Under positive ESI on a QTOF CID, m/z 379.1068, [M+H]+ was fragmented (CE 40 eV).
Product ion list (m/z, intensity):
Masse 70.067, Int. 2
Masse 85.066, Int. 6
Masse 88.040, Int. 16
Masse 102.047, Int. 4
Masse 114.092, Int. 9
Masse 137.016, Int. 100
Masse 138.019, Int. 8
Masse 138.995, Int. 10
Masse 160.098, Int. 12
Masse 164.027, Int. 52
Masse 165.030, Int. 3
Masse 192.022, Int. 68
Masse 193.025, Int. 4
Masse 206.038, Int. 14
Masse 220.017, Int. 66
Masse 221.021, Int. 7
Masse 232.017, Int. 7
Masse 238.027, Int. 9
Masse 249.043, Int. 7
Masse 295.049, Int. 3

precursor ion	C18H20ClN2O5+
formula	C18H19ClN2O5
rdbe	10
smiles	O=C(O)CN(C(=O)Cc1coc(-c2ccc(Cl)cc2)n1)C1CCOCC1
